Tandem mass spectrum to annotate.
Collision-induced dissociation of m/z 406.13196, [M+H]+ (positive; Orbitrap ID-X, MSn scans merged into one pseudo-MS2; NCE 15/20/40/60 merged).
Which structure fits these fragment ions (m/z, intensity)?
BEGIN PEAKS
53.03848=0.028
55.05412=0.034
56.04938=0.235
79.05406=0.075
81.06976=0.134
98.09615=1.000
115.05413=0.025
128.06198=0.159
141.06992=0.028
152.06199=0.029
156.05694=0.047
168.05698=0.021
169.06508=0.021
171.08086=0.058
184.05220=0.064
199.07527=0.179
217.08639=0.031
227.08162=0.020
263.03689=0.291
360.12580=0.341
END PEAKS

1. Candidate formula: C20H23NO6S
2. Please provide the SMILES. c1ccc(Oc2ccc(S(=O)(=O)NC3(C(=O)O)CCCCC3)cc2)c(OC)c1
